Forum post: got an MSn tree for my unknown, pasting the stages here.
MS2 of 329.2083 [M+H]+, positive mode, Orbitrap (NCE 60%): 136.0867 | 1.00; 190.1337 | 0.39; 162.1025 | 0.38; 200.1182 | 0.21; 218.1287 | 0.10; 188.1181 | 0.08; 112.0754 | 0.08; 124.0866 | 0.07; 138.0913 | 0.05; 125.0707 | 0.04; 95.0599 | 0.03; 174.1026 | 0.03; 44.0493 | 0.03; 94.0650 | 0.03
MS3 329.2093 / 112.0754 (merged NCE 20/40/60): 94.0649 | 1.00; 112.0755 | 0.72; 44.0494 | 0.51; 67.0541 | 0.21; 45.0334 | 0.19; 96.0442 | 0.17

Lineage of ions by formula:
C17H25N6O+, minus C11H15N5 gives C6H10NO+
formula: C17H24N6O
name: 1-(4,6-dimethyl-2-pyrimidinyl)-N-[2-(1H-pyrazol-1-yl)ethyl]-4-piperidinecarboxamide
smiles: Cc1cc(C)nc(N2CCC(C(=O)NCCn3cccn3)CC2)n1
